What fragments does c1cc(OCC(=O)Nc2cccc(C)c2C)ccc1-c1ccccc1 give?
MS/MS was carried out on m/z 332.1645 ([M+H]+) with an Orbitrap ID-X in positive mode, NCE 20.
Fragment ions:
abundant [over 30%]: m/z 134.0962 [C9H12N+] 332.1638 [C22H22NO2+] 183.0803 [C13H11O+]
less abundant [5 to 30%]: m/z 122.0962 [C8H12N+] 162.0910 [C10H12NO+]
low abundance [up to 5%]: m/z 163.0991 [C10H13NO+] 120.0806 [C8H10N+] 170.0725 [C12H10O+] 211.0753 [C14H11O2+] 155.0852 [C12H11+]
